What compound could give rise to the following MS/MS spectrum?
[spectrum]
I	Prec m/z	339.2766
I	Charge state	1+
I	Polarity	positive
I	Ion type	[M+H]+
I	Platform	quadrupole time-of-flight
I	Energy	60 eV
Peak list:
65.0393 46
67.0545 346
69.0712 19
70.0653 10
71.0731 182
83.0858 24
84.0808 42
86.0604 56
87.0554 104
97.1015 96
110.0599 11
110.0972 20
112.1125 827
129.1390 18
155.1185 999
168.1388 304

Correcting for [M+H]+, the parent compound comes out at 339.2766 - 1.0073 = 338.2693 Da.
Got 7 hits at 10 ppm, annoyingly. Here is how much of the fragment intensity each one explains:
C18H34N4O2 +3.4 ppm, 100%
C11H31FN10O +8.0 ppm, 46%
C23H34N2 -8.5 ppm, 52%
m/z 155.1185 fits C8H15N2O+ from C18H34N4O2 but has no sub-formula in C23H34N2.
Record: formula C18H34N4O2; mass accuracy +3.4 ppm; RDBE 4; chosen by fragment support.
Identify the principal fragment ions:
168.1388 C10H18NO+, loss of C8H17N3O
155.1185 C8H15N2O+, loss of C10H20N2O
112.1125 C7H14N+, loss of C11H21N3O2
97.1015 C7H13+, loss of C11H22N4O2
87.0554 C3H7N2O+, loss of C15H28N2O
71.0731 C4H9N+, loss of C14H26N3O2
67.0545 C5H7+, loss of C13H28N4O2
Structural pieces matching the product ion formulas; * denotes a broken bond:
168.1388 *CCNC(=O)CC1CCCCC1
155.1185 *C(=O)NC1CCC(N(C)C)C1
112.1125 *C1CCC(N(C)C)C1
97.1015 *CC1CCCCC1
Compound: 2-cyclohexyl-N-[2-({[(1R,3S)-3-(dimethylamino)cyclopentyl]carbamoyl}amino)ethyl]acetamide. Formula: C18H34N4O2. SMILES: CN(C)C1CCC(NC(=O)NCCNC(=O)CC2CCCCC2)C1.
